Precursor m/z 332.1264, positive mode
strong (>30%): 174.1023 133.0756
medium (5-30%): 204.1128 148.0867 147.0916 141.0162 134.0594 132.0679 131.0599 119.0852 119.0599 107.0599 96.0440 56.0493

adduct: [M+H]+
formula: C16H18ClN5O
fragments: 174.1023 C10H12N3+; 148.0867 C8H10N3+; 133.0756 C8H9N2+; 119.0599 C7H7N2+; 107.0599 C6H7N2+
groups: urea; benzene ring; aryl chloride
smiles: Cc1ccc(N2CC(N(C)C(=O)Nc3ccccc3Cl)C2)nn1
instrument: Orbitrap ID-X
collision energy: NCE 60
